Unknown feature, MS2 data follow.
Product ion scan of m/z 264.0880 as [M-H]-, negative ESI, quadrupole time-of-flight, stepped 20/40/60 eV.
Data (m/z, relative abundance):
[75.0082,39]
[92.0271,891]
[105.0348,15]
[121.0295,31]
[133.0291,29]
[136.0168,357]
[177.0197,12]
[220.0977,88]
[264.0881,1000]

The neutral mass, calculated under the [M-H]- assumption, is 264.0880 + 1.0073 = 265.0953 Da.
Within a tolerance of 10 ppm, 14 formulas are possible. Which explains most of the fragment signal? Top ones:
C13H15NO5 +1.0 ppm, 100%
C8H16ClN5O3 +4.2 ppm, 95%
C7H16N5O4P +4.9 ppm, 100%
Coverage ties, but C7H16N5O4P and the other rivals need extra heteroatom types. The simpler C13H15NO5 is right (+1.0 ppm; RDBE 7).
My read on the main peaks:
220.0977 C12H14NO3-, loss of carbon dioxide (CO2)
136.0168 C7H4O3-, loss of C6H10NO2
121.0295 C7H5O2-, loss of C6H9NO3
92.0271 C6H4O-, loss of C7H10NO4
Observed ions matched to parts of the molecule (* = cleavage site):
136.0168 *OC(=O)c1ccc(O)cc1
121.0295 *C(=O)c1ccc(O)cc1
92.0271 *c1ccc(O)cc1
Formula C13H15NO5 - structure O=C(OCC(=O)N1CCOCC1)c1ccc(O)cc1.
